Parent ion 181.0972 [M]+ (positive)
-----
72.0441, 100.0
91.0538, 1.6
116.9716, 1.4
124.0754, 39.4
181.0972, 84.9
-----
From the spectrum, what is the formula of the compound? C9H13N2O2+. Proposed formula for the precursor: C9H13N2O2+. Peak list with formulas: 72.0441 C3H6NO+. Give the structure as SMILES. CN(C)C(=O)Oc1ccc[n+](C)c1. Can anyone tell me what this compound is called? pyridostigmine. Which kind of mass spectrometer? Orbitrap ID-X. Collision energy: NCE 20.
